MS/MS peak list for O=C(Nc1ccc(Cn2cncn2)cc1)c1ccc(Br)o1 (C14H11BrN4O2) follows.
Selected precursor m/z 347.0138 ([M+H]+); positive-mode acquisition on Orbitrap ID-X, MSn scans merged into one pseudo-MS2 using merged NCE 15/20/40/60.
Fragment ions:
- (51.023, 2)
- (66.010, 10)
- (77.038, 3)
- (95.049, 2)
- (107.049, 37)
- (116.933, 24)
- (144.928, 5)
- (172.923, 100)
- (277.981, 64)
